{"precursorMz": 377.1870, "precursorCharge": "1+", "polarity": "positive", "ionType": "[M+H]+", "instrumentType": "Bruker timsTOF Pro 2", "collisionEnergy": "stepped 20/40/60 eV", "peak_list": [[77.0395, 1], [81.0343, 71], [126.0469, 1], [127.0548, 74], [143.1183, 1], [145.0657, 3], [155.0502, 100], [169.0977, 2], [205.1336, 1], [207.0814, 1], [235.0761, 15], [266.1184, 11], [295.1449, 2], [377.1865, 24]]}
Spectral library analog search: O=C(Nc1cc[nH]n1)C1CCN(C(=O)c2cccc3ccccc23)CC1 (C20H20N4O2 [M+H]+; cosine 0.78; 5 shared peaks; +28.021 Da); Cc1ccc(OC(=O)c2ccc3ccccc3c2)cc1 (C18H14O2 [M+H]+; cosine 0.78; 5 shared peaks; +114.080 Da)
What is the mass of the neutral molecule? 376.1787
Which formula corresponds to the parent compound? C23H24N2O3
Anyone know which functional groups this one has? amide, benzene ring, piperidine, furan
What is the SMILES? CN(Cc1ccco1)C(=O)C1CCN(C(=O)c2cccc3ccccc23)CC1
Name: N-[(furan-2-yl)methyl]-N-methyl-1-(naphthalene-1-carbonyl)piperidine-4-carboxamide
